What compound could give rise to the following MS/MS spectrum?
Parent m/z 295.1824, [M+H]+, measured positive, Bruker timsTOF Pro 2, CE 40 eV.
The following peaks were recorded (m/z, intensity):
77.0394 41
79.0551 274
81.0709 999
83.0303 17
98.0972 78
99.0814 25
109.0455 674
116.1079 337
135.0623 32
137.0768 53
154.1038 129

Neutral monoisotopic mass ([M+H]+): 295.1824 - 1.0073 = 294.1751 Da
How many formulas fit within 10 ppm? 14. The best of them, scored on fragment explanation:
C16H23FN2O2 +2.6 ppm, 99%
C16H26N2OS -5.0 ppm, 66%
C19H22N2O +6.5 ppm, 66%
C9H20F2N8O +7.9 ppm, 71%
Selected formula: C16H23FN2O2 (error +2.6 ppm, RDBE 6).
Fragment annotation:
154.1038 C9H13FN+, loss of C7H11NO2
116.1079 C6H14NO+, loss of C10H10FNO
109.0455 C7H6F+, loss of C9H18N2O2; fluorobenzyl
98.0972 C6H12N+, loss of C10H12FNO2
81.0709 C6H9+, loss of C10H15FN2O2
Parts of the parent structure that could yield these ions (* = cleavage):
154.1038 *NCCCc1cccc(F)c1
116.1079 *NC1CCCC1CO
109.0455 *Cc1cccc(F)c1
98.0972 *CC1CCCC1N*
We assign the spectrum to 1-[3-(3-fluorophenyl)propyl]-3-[2-(hydroxymethyl)cyclopentyl]urea, formula C16H23FN2O2, SMILES O=C(NCCCc1cccc(F)c1)NC1CCCC1CO.
